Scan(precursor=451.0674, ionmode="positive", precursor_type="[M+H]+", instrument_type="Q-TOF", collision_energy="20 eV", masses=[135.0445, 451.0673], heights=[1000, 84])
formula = C20H20BrFN2O4
fragments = 135.0445 C8H7O2+
diagnostic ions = 135.0445 = methylenedioxybenzyl or methoxybenzoyl
groups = amide, methoxy, benzene ring, piperazine, aryl fluoride, aryl bromide
smiles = COc1ccc(C(=O)N2CCN(C(=O)COc3ccc(Br)cc3F)CC2)cc1
